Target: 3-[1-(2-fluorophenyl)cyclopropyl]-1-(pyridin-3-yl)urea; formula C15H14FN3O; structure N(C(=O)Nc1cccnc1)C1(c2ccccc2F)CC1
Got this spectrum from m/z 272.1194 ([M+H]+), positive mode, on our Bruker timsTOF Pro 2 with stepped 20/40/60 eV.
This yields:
≤ 5 %: 135.061 [C9H8F+]	115.055
5–30 %: 152.088 [C9H11FN+]	95.061	78.035
> 30 %: 272.120 [C15H15FN3O+]	121.041 [C6H5N2O+]
CCS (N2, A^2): 163.7
